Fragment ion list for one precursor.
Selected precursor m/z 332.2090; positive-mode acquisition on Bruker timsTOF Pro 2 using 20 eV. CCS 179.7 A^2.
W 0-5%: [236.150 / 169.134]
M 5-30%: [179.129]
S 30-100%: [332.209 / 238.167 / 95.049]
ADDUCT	[M+H]+
FORMULA	C17H25N5O2
SMILES	Cc1ccc(CN(C)C(=O)CN2CCCC(Cn3cncn3)C2)o1
